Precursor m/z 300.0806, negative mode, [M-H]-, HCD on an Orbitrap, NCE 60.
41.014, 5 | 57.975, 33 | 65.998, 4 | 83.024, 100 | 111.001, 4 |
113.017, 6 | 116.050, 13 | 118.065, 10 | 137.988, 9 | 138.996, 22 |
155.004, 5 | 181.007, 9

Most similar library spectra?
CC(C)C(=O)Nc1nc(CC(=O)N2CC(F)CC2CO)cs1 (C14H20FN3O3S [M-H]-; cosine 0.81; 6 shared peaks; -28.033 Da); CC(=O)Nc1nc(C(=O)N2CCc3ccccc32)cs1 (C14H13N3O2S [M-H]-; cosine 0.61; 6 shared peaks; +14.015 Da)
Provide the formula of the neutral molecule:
C15H15N3O2S
What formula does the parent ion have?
C15H14N3O2S-
Give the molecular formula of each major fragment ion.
181.007 C7H5N2O2S-; 138.996 C5H3N2OS-; 137.988 C5H2N2OS-; 118.065 C8H8N-; 116.050 C8H6N-; 113.017 C4H5N2S-; 111.001 C4H3N2S-
Suggested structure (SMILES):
N(C(C)=O)c1nc(CC(=O)N2CCc3ccccc32)cs1
